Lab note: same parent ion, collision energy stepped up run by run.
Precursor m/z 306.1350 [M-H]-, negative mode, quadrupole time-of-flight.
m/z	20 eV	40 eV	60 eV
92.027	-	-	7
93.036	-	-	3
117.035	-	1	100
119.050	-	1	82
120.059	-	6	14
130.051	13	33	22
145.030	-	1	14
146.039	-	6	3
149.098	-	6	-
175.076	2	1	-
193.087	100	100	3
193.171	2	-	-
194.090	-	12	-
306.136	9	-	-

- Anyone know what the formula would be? C16H21NO5
- Give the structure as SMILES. CCOc1ccc(CCC(=O)N2CCOCC2C(=O)O)cc1
